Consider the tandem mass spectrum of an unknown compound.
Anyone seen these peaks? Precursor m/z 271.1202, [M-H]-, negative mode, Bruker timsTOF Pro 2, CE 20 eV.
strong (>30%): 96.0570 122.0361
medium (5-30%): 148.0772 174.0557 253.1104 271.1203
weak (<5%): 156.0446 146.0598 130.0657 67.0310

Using [M-H]-, the arithmetic 271.1202 + 1.0073 gives 272.1275 Da for M.
Candidates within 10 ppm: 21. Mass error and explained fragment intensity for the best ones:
C14H16N4O2 +0.6 ppm, 100%
C9H17ClN8 +3.7 ppm, 91%
C12H15F3N4 +9.5 ppm, 91%
Fragment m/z 253.1104 (C14H13N4O-) is derivable from C14H16N4O2 only; C9H17ClN8 lacks the atoms for it.
Formula C14H16N4O2 matches the most product ion signal (+0.6 ppm, 9 rings plus double bonds).
Can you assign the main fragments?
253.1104 C14H13N4O-, loss of water (H2O)
174.0557 C10H8NO2-, loss of C4H7N3
156.0446 C10H6NO-, loss of C4H9N3O
148.0772 C9H10NO-, loss of C5H5N3O
146.0598 C9H8NO-, loss of C5H7N3O
122.0361 C5H4N3O-, loss of C9H11NO
96.0570 C4H6N3-, loss of C10H9NO2
Answer: C14H16N4O2, c1cccc2c1CC(O)C2NC(=O)NCc1cc[nH]n1
